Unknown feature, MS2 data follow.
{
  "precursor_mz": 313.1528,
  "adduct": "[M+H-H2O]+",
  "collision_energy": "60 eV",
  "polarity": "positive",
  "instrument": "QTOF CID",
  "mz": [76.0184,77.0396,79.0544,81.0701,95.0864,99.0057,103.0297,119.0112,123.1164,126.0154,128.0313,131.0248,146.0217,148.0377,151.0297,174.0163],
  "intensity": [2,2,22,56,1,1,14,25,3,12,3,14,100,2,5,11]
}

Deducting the [M+H-H2O]+ adduct from the precursor gives 313.1528 + 17.0033 = 330.1561 Da.
Formula: C16H21F3N2O2, +1.7 ppm, RDBE 6 (one of 45 candidates at 10 ppm).
Breaking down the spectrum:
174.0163 C7H3F3NO+, loss of C9H17N
151.0297 C7H4FN2O+, loss of C9H16F2
146.0217 C6H3F3N+, loss of C10H17NO
131.0248 C7H3N2O+, loss of C9H17F3
126.0154 C6H2F2N+, loss of C10H18FNO
123.1164 C9H15+, loss of C7H5F3N2O
81.0701 C6H9+, loss of C10H11F3N2O
79.0544 C6H7+, loss of C10H13F3N2O
Final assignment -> N-(2-cyclohexyl-2-hydroxypropyl)-3-(trifluoromethyl)pyridine-4-carboxamide, C16H21F3N2O2, n1ccc(C(=O)NCC(C)(O)C2CCCCC2)c(C(F)(F)F)c1
